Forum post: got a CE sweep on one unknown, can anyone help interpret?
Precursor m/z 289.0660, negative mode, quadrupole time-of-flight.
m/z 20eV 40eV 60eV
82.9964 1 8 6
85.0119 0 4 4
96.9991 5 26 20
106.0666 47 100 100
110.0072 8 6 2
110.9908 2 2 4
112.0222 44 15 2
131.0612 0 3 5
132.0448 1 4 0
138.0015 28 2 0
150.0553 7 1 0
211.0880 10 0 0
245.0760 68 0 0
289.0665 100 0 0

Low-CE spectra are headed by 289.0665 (C14H13N2O3S-); high-CE spectra are headed by 106.0666 (C7H8N-).
{"adduct": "[M-H]-", "fragments": "245.0760 C13H13N2OS-, 138.0015 C6H4NOS-, 112.0222 C5H6NS-, 106.0666 C7H8N-, 96.9991 C4H3NS-", "formula": "C14H14N2O3S", "smiles": "c1cc(C(=O)O)c(C)cc1NC(=O)CCc1cscn1", "name": "2-methyl-4-[3-(1,3-thiazol-4-yl)propanamido]benzoic acid"}
